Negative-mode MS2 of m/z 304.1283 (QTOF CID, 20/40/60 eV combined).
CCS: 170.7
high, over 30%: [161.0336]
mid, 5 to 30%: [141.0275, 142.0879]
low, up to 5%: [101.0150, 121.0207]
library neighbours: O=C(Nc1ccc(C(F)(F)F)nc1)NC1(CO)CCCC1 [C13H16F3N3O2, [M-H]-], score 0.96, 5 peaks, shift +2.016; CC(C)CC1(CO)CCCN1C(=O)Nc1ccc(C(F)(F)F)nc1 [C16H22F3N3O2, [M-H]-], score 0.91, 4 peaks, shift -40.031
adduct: [M-H]-
neutral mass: 305.1351
formula: C13H18F3N3O2
smiles: CC(C)(C)C(CO)NC(=O)Nc1ccc(C(F)(F)F)nc1
